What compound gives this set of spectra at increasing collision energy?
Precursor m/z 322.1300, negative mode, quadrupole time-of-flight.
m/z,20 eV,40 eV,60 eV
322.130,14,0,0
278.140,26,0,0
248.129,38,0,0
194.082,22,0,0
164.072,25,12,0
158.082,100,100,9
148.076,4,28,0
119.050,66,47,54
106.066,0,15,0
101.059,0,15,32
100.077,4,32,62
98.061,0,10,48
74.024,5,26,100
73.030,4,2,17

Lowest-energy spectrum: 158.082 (C7H12NO3-) on top. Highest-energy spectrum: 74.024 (C2H4NO2-) on top.
Q: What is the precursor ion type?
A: [M-H]-
Q: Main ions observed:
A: 278.140 C15H20NO4-, 248.129 C14H18NO3-, 194.082 C10H12NO3-, 164.072 C9H10NO2-, 158.082 C7H12NO3-, 148.076 C9H10NO-, 119.050 C8H7O-, 106.066 C7H8N-
Q: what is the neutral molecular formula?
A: C16H21NO6
Q: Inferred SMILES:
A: COc1ccc(CNC(=O)COCC2CCCO2)cc1C(=O)O
